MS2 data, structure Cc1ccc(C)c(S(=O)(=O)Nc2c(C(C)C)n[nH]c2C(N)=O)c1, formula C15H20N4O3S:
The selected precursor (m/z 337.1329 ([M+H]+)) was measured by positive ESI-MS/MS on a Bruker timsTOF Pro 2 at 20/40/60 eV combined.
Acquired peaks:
tall, 30-100%: [136.051 [C6H6N3O+]; 153.078 [C6H9N4O+]; 168.101]
medium, 5-30%: [105.070 [C8H9+]; 123.043; 124.087 [C6H10N3+]; 133.065; 152.082 [C7H10N3O+]; 320.107 [C15H18N3O3S+]; 337.134 [C15H21N4O3S+]]
short, 0-5%: [81.045; 91.055 [C7H7+]; 98.084; 108.056 [C5H6N3+]; 139.062; 140.069; 151.074; 151.098 [C7H11N4+]; 254.129; 256.144]
